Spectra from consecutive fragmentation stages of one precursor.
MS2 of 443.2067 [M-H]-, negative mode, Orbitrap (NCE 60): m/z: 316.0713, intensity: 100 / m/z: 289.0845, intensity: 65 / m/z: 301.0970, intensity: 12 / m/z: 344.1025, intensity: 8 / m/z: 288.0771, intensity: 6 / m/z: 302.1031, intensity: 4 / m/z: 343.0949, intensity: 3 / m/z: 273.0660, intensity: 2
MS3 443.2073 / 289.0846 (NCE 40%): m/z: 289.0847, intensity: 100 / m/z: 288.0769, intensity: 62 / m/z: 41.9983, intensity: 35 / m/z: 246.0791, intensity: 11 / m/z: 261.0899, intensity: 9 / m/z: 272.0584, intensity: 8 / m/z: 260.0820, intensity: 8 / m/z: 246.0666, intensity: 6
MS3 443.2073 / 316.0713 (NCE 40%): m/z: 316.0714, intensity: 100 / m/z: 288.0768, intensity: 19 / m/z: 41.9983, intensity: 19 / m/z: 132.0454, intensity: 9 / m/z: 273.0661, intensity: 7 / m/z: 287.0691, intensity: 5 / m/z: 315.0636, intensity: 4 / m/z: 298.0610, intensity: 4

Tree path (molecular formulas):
C26H27N4O3-, minus C9H16NO gives C17H11N3O2-
C26H27N4O3-, minus C8H17N gives C18H10N3O3-
{"formula": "C26H28N4O3", "smiles": "COc1ccc2[nH]cc(C=C3C(=O)Nc4ccc(NC(=O)CCN5CCCCC5)cc43)c2c1"}
